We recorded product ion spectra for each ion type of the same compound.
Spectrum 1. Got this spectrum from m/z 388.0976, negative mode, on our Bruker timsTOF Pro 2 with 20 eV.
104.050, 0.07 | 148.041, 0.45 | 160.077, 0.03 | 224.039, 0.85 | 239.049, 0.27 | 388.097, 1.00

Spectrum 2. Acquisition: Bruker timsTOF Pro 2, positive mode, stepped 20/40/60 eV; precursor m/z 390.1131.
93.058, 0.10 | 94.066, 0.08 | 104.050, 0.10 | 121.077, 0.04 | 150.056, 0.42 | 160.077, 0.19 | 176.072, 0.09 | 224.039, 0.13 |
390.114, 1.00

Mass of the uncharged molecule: 389.1049 from 388.0976 as [M-H]-; 389.1058 from 390.1131 as [M+H]+.
1. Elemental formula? C18H19N3O5S
2. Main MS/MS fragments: from the [M+H]+ precursor, 224.039 C10H10NO3S+; 160.077 C10H10NO+; 150.056 C8H8NO2+; 104.050 C7H6N+; 93.058 C6H7N+
3. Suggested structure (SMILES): O=C(O)C(Cc1ccncc1)NS(=O)(=O)c1ccc(N2CCCC2=O)cc1
